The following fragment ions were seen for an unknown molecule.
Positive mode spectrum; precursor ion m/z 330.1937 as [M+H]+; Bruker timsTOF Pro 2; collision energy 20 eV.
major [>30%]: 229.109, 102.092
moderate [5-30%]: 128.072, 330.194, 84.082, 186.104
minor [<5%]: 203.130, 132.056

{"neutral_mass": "329.1852", "precursor_ion": "C17H24N5O2+", "fragments": "229.109 C12H13N4O+; 128.072 C6H10NO2+; 102.092 C5H12NO+", "diagnostic_ions": "84.082 = tetrahydropyridinium (piperidine type)", "formula": "C17H23N5O2", "rdbe": "9", "groups": "alcohol, aniline nitrogen, nitrile, urea, pyridine, piperidine", "smiles": "N#Cc1ccc(N2CCC(NC(=O)N3CCCC(O)C3)CC2)nc1"}
